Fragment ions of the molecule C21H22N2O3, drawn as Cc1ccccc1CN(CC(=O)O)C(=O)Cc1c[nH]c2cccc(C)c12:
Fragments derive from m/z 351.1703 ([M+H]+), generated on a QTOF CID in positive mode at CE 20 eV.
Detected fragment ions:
# large (above 30% of base peak)
105.0708 [C8H9+], 144.0818 [C10H10N+], 248.1440
# medium (5-30%)
180.1029 [C10H14NO2+], 351.1711 [C21H23N2O3+]
# small (below 5%)
234.1286, 245.0922 [C13H13N2O3+], 259.1082 [C14H15N2O3+], 305.1644 [C20H21N2O+]
Ion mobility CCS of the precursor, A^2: 183.5
